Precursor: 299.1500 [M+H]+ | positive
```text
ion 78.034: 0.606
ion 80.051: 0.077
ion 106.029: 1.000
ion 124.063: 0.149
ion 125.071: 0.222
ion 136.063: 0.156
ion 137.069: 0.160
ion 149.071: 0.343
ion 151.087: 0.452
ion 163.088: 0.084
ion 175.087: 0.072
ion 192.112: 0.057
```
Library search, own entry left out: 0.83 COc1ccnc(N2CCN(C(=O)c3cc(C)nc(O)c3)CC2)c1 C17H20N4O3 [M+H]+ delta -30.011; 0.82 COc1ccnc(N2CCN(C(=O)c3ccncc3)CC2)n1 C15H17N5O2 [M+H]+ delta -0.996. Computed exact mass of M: 298.1430. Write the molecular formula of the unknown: C16H18N4O2. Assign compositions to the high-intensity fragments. 151.087 C8H11N2O+, 149.071 C8H9N2O+, 125.071 C6H9N2O+, 106.029 C6H4NO+, 78.034 C5H4N+. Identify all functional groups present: amide, methoxy, pyridine, piperazine. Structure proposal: COc1ccc(N2CCN(C(=O)c3ccncc3)CC2)nc1. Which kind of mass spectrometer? Bruker timsTOF Pro 2. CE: 40 eV. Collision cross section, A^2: 170.0.
